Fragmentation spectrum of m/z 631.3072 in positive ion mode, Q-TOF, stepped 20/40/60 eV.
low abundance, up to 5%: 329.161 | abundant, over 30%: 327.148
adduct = [2M+Na]+
formula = C17H21FN2O2
precursor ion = C34H42F2N4NaO4+
